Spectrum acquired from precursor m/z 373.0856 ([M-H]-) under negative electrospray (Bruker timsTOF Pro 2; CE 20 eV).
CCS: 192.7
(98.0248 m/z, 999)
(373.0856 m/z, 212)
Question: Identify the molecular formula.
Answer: C18H18N2O5S
Question: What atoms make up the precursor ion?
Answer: C18H17N2O5S-
Question: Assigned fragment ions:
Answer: 98.0248 C4H4NO2-
Question: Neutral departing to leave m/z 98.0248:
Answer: C14H13NO3S
Question: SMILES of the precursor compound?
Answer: COc1ccc(S(=O)(=O)Nc2ccc(CN3C(=O)CCC3=O)cc2)cc1
